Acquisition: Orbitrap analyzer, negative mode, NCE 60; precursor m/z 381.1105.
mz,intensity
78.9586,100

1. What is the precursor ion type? [M-H]-
2. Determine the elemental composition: C18H23O7P
3. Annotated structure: c1(C2(OC)OOC23C2CC4CC(C2)CC3C4)cccc(OP(=O)(O)O)c1
4. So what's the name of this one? AMPPD
